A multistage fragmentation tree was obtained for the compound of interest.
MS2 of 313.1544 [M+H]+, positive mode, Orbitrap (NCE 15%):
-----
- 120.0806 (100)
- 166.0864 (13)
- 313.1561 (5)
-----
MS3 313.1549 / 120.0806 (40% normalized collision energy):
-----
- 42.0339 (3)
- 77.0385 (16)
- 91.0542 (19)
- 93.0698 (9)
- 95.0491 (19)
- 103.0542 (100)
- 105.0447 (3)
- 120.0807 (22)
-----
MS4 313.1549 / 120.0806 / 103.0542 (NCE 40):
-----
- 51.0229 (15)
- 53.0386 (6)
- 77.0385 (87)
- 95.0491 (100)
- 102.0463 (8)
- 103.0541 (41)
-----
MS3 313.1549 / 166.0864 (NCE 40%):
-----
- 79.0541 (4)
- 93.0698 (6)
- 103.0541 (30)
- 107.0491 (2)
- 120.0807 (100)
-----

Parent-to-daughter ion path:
C18H21N2O3+, minus C10H11NO3 gives C8H10N+, minus H3N gives C8H7+
C18H21N2O3+, minus C9H9NO gives C9H12NO2+
FORMULA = C18H20N2O3
SMILES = NC(Cc1ccccc1)C(=O)NC(Cc1ccccc1)C(=O)O
NAME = H-phe-phe-oh
